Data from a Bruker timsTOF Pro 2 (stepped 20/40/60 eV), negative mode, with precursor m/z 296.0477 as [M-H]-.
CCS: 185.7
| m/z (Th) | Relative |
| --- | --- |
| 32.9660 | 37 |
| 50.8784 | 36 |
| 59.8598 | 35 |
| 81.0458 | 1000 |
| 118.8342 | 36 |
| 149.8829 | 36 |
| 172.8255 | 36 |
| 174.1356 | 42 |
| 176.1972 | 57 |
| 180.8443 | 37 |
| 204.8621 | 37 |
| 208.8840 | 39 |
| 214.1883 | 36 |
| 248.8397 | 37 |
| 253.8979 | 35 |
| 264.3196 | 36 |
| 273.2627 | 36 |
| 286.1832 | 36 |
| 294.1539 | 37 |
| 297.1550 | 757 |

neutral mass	297.0548
formula	C12H13Cl2N5
precursor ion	C12H12Cl2N5-
smiles	Cc1c(Cl)cc(NCc2nnnn2C2CC2)cc1Cl
